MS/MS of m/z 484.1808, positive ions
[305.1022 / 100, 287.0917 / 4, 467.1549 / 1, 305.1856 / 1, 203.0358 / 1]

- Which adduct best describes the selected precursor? [M+NH4]+
- what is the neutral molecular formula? C22H26O11
- So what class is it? Phenylpropanoids and polyketides > Coumarins and derivatives > Furanocoumarins
- Proposed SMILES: CC(C)(OC1OC(CO)C(O)C(O)C1O)C(O)COc1c2ccoc2cc2oc(=O)ccc12
- Which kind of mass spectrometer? Orbitrap ID-X
- Collision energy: NCE 15%
